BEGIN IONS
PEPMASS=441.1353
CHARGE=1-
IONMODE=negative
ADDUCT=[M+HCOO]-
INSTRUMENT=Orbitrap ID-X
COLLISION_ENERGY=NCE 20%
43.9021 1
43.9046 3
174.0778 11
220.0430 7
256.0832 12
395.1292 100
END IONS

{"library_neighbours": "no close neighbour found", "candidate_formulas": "C20H26Cl2N2O2 (-0.1 ppm), C19H20N6O2S (+0.6 ppm), C10H20F4N6O6 (-2.4 ppm), C17H27Cl2FN2O3 (-3.0 ppm); 75 CHNOPSFCl formulas within 5 ppm", "formula": "C19H20N6O2S", "groups": "amide; benzene ring; thiophene", "smiles": "Cn1nnnc1-c1cccc(NC(=O)CCC(=O)N2CCc3sccc3C2)c1"}
